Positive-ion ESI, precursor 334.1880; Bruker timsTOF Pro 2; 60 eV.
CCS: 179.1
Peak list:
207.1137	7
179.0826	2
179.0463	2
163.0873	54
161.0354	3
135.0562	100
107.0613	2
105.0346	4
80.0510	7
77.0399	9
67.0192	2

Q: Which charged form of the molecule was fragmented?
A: [M+H]+
Q: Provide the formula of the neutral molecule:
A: C16H23N5O3
Q: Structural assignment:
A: CCn1nc(C(=O)N(C)Cc2nc(C)no2)c2c1C(C)OC(C)C2
